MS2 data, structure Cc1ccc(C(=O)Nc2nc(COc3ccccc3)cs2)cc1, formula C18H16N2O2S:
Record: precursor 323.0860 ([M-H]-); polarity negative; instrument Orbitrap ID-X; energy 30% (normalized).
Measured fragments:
[57.9754]=9
[93.0345]=100
[134.0612]=14
[146.0614]=3
[159.0565]=51
[229.0445]=9
[230.0524]=6
[323.0870]=17
